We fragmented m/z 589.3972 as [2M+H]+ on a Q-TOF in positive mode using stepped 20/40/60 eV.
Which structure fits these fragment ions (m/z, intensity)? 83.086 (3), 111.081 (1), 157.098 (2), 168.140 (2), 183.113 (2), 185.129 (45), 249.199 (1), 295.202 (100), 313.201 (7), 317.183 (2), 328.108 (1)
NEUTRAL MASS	294.1943
FORMULA	C16H26N2O3
PRECURSOR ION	C32H53N4O6+
SMILES	O=C1OCCC1N1CCCN(C(=O)CC2CCCC2)CC1
NAME	3-[4-(2-cyclopentylacetyl)-1,4-diazepan-1-yl]oxolan-2-one
